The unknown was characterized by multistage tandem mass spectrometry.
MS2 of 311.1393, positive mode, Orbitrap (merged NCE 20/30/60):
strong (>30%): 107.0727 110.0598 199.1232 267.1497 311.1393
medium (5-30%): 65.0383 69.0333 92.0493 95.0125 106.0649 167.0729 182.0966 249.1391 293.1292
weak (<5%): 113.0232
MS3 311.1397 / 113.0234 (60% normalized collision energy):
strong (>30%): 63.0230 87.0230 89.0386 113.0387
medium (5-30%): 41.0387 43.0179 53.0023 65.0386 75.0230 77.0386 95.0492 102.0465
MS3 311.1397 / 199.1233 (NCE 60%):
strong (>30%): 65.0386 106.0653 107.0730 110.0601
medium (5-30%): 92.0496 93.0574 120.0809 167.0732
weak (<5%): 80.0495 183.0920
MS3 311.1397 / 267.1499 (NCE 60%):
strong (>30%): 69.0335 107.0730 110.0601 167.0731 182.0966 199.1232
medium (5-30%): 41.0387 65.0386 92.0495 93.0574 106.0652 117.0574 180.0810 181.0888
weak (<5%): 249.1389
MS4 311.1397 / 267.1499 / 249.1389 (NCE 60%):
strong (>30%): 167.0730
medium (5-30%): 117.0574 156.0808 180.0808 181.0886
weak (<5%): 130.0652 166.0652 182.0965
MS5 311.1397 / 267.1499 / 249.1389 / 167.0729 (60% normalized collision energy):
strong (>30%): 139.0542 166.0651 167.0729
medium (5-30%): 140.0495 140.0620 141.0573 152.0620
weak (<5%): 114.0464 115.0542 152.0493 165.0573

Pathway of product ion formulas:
C18H19N2O3+, minus C13H14N2 gives C5H5O3+
C18H19N2O3+, minus C5H4O3 gives C13H15N2+
C18H19N2O3+, minus CO2 gives C17H19N2O+, minus H2O gives C17H17N2+, minus C5H8N gives C12H9N+
1. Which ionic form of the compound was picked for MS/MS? [M+H]+
2. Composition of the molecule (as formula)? C18H18N2O3
3. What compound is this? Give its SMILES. Cc1ccc(Cc2ccccn2)cc1NC(=O)C1(C(=O)O)CC1
